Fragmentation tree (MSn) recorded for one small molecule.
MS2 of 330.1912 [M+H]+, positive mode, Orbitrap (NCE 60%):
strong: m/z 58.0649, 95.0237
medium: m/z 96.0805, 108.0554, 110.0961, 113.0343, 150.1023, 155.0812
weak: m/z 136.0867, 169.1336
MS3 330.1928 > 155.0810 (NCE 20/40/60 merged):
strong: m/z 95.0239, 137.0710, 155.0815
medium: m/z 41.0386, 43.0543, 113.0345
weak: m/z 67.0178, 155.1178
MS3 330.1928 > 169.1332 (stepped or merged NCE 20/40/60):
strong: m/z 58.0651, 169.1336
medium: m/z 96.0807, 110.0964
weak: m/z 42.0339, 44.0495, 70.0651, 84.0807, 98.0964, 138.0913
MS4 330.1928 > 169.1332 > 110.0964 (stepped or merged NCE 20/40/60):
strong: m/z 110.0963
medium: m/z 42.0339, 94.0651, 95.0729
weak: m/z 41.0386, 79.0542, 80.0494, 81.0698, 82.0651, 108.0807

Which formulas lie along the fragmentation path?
C17H24N5O2+ -(C8H7N3O)-> C9H17N2O+ -(C2H5NO)-> C7H12N+
{"formula": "C17H23N5O2", "smiles": "CC(=O)NCC1CCCN(Cc2noc(-c3cncc(C)c3)n2)C1"}
